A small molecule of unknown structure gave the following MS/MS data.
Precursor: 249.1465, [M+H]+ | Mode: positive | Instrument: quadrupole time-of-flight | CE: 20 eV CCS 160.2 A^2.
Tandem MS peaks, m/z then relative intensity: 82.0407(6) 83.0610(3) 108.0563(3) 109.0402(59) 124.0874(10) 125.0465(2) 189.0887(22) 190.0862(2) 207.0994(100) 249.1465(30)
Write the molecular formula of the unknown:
C11H16N6O
2D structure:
CC(C)n1ncnc1CNC(=O)c1ccnn1C
